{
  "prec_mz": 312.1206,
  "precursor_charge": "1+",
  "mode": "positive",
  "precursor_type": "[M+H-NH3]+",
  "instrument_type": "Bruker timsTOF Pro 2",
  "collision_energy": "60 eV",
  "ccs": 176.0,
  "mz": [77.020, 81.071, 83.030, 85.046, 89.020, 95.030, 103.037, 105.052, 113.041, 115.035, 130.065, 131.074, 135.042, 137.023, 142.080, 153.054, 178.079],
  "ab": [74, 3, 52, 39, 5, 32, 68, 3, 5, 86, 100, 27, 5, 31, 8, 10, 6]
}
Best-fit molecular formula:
C16H19F3N2O2
Peak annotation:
153.054 C6H8F3O+, 137.023 C5H4F3O+, 135.042 C6H6F3+, 130.065 C9H8N+, 115.035 C6H5F2+, 103.037 C5H5F2+, 89.020 C4H3F2+, 77.020 C3H3F2+
Best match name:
N-[(1R,2R)-1-amino-2,3-dihydro-1H-inden-2-yl]-4-(trifluoromethyl)oxane-4-carboxamide
Structure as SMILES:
NC1c2ccccc2CC1NC(=O)C1(C(F)(F)F)CCOCC1
